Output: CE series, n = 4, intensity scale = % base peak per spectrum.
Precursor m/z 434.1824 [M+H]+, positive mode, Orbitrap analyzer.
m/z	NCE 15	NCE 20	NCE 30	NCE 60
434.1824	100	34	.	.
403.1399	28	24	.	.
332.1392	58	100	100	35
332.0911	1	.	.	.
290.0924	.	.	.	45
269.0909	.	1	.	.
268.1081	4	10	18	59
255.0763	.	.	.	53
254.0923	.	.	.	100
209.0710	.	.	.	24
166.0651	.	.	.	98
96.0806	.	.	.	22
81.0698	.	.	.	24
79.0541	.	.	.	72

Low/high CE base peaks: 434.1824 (C23H24N5O4+) / 254.0923 (C14H12N3O2+).
fragments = 403.1399 C22H19N4O4+; 332.1392 C20H18N3O2+; 290.0924 C17H12N3O2+; 268.1081 C15H14N3O2+; 254.0923 C14H12N3O2+; 209.0710 C13H9N2O+; 96.0806 C6H10N+; 81.0698 C6H9+
formula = C23H23N5O4
smiles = Cc1ccc(-c2cc(C(=O)NCC3CCCC34NC(=O)NC4=O)c3c(C)noc3n2)cc1
